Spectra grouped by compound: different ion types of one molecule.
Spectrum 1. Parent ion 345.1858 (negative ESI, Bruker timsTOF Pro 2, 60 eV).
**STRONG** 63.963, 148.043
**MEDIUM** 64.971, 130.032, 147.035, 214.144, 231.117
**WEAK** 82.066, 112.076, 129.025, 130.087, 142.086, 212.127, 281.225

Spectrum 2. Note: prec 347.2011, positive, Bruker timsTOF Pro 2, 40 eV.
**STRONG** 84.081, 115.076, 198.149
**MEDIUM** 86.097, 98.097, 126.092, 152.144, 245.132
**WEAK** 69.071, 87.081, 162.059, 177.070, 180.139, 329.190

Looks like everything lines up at 346.1931 from 345.1858 as [M-H]-; 346.1938 from 347.2011 as [M+H]+ neutral.
Formula	C16H30N2O4S
Fragments	from the [M-H]- precursor, 231.117 C10H19N2O2S-, 148.043 C5H10NO2S-, 147.035 C5H9NO2S-, 64.971 HO2S-, 63.963 O2S-
Smiles	OC(=O)C(C)(C)CCN1CCCC(S(=O)(=O)NC2CCCC2)C1
